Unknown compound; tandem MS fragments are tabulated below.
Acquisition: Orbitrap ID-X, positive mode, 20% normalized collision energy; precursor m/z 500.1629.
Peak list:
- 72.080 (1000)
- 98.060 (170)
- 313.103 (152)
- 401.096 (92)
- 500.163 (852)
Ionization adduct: [M+H]+. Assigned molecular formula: C23H25F4N3O3S. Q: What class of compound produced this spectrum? Organic acids and derivatives > Carboxylic acids and derivatives > Amino acids, peptides, and analogues. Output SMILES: O=C(C(Cc1cccc(C(F)(F)F)c1)NS(=O)(=O)c1cc(F)c2c(c1)CCNC2)N1CCCC1. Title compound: PFI-2.
